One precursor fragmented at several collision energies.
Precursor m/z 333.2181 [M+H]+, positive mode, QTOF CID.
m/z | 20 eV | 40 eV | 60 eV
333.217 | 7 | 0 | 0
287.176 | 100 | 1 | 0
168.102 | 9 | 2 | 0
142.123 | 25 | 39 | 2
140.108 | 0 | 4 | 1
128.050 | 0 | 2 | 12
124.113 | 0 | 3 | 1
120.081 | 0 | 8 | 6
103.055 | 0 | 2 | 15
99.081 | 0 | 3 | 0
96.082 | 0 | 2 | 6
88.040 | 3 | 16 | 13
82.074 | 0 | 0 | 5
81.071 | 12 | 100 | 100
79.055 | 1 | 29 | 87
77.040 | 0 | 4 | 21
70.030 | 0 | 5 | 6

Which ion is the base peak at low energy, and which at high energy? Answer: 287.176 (C17H23N2O2+) and 81.071 (C6H9+), respectively.
{"fragments": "287.176 C17H23N2O2+, 142.123 C8H16NO+, 128.050 C9H6N+, 103.055 C8H7+, 88.040 C3H6NO2+, 81.071 C6H9+, 79.055 C6H7+, 77.040 C6H5+", "formula": "C19H28N2O3", "smiles": "CCOC(CNC(=O)N1CCOCC2(CCC2)C1)c1ccccc1"}
